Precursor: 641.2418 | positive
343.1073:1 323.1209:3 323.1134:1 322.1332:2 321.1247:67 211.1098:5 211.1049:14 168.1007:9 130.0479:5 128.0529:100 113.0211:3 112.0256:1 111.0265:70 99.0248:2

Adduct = [2M+H]+
Neutral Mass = 320.1170
Formula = C14H19F3N2OS
Fragments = 321.1247 C14H20F3N2OS+, 128.0529 C6H10NS+, 111.0265 C6H7S+
Smiles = O=C(NCCc1cccs1)NC1CCC(C(F)(F)F)CC1
Instrument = Bruker timsTOF Pro 2
Collision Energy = 40 eV
Ccs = 251.1
